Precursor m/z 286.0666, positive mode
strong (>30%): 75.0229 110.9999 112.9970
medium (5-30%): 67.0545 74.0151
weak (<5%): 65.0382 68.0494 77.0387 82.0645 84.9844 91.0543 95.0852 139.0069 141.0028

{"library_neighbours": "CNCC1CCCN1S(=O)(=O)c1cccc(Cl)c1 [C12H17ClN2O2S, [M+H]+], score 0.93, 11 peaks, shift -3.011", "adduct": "[M+H-H2O]+", "candidate_formulas": "C13H18ClNO3S (+1.0 ppm), C12H10FN7S (-1.2 ppm), C14H13F4NS (-2.0 ppm), C8H13ClF3N5O2 (-3.6 ppm), C9H11F2N7OS (-4.9 ppm); 52 CHNOPSFCl formulas within 10 ppm", "formula": "C13H18ClNO3S", "precursor_ion": "C13H17ClNO2S+", "groups": "alcohol, sulfonamide, benzene ring, aryl chloride", "smiles": "O=S(=O)(NCC(O)C1CCCC1)c1cccc(Cl)c1", "instrument": "Bruker timsTOF Pro 2", "collision_energy": "60 eV", "ccs": "165.7"}
